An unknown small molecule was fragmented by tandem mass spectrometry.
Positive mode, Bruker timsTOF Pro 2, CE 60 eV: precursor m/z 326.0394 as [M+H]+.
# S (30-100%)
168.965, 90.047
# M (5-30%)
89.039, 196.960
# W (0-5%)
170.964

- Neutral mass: 325.0314
- Which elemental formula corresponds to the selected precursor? C14H17BrNO3+
- Fragment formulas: 168.965 C7H6Br+; 90.047 C7H6+; 89.039 C7H5+
- Which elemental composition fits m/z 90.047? C7H6+
- m/z 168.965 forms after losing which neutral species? C7H11NO3
- Empirical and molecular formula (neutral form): C14H16BrNO3
- RDBE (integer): 7
- Substructures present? carboxylic acid; amide; benzene ring; piperidine; aryl bromide
- Write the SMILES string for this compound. Cc1c(Br)cccc1C(=O)N1CCCC(C(=O)O)C1
